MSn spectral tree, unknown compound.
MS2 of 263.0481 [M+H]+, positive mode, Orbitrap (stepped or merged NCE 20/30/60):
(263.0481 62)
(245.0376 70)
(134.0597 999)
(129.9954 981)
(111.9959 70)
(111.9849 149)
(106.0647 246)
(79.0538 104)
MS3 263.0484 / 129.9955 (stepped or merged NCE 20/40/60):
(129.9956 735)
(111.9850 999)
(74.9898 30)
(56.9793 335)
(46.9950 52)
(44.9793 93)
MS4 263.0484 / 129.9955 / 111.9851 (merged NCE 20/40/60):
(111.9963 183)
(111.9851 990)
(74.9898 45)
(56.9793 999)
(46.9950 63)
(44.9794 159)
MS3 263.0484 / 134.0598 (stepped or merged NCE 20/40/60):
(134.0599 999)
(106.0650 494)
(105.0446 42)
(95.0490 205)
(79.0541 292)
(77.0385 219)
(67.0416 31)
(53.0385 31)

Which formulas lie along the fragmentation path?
C12H11N2O3S+, minus C4H3NO2S gives C8H8NO+
Best-fit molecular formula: C12H10N2O3S
Structure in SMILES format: Cc1cc(NC(=O)c2cscn2)ccc1C(=O)O
